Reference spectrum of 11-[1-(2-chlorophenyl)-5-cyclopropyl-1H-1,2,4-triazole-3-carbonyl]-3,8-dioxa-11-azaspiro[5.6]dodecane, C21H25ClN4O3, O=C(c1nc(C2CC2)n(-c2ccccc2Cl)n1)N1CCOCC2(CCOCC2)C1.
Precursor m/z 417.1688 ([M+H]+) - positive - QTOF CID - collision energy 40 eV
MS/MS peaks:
246.0444  100; 289.0863  51; 417.1711  23; 307.0968  19; 264.0542  16; 245.0597  15; 290.0825  12; 319.0968  10; 198.1131  4; 151.0063  4; 154.1230  3; 111.0806  3
Ion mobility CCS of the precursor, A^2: 198.3
